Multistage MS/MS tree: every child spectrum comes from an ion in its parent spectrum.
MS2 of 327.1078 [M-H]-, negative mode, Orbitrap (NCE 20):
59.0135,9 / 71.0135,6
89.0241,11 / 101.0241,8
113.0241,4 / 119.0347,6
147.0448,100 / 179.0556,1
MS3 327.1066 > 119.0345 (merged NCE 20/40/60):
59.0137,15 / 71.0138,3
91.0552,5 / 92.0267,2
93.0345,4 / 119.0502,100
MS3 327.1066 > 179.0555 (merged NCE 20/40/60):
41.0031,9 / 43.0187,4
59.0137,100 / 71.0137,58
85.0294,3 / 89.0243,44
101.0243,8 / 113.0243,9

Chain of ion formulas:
C15H19O8- -(C11H12O4)-> C4H7O4-
C15H19O8- -(C9H8O2)-> C6H11O6-
{"formula": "C15H20O8", "class": "Fatty Acyls / Fatty acyl glycosides", "smiles": "O=C(CCOC1OC(CO)C(O)C(O)C1O)c1ccc(O)cc1"}
